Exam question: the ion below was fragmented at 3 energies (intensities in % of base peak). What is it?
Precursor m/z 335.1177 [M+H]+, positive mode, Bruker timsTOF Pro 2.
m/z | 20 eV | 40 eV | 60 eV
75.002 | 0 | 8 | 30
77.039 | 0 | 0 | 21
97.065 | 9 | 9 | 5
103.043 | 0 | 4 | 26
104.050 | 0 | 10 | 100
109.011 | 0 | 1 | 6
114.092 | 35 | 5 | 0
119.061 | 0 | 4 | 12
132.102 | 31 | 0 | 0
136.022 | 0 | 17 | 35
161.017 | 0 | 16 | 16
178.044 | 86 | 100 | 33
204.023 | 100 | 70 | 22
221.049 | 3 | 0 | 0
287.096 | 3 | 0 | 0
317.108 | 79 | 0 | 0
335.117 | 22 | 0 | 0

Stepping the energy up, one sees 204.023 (C9H6N3OS+) lose its lead to 104.050 (C7H6N+).
{"fragments": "317.108 C15H17N4O2S+; 204.023 C9H6N3OS+; 178.044 C8H8N3S+; 161.017 C8H5N2S+; 132.102 C6H14NO2+; 119.061 C7H7N2+; 114.092 C6H12NO+; 104.050 C7H6N+", "formula": "C15H18N4O3S", "smiles": "O=C(NCC1(O)CCOCC1)Nc1nnc(-c2ccccc2)s1"}
